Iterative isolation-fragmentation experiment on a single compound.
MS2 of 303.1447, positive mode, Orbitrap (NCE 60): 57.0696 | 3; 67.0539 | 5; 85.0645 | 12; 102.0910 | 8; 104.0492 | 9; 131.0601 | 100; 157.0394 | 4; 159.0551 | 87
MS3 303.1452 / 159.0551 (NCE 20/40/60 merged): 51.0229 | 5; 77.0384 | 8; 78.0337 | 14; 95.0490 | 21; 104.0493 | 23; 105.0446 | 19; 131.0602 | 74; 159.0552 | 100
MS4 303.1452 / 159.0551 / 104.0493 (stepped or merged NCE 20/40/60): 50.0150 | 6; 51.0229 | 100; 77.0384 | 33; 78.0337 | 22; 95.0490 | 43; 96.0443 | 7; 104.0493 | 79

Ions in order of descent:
C15H19N4O3+, minus C6H12N2O2 gives C9H7N2O+, minus C2HNO gives C7H6N+
ADDUCT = [M+H]+
FORMULA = C15H18N4O3
SMILES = O=C(NCc1nccnc1-c1ccoc1)NCC1CCCO1
